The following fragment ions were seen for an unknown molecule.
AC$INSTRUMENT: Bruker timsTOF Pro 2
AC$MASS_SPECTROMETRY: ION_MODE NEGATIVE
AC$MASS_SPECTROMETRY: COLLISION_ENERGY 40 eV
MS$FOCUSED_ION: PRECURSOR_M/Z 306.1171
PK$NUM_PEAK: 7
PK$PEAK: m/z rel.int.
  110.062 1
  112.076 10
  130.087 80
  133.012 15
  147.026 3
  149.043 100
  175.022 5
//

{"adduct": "[M-H]-", "formula": "C16H21NO3S", "smiles": "CCC(CCC(=O)O)NC(=O)C1CCSc2ccccc21"}
